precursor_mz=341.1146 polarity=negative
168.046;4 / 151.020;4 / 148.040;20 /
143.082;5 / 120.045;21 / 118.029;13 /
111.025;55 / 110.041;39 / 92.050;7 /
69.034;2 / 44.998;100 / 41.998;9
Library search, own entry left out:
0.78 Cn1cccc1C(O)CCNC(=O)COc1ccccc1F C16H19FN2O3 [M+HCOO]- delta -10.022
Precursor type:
[M+HCOO]-
What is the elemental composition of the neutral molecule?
C14H17FN2O4
Detected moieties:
amide; alcohol; benzene ring; piperidine; aryl fluoride
Inferred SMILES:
NC(=O)C1(O)CCN(C(=O)COc2ccccc2F)CC1
What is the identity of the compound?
1-[2-(2-fluorophenoxy)acetyl]-4-hydroxypiperidine-4-carboxamide
Instrument:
Orbitrap ID-X
Energy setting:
60% (normalized)
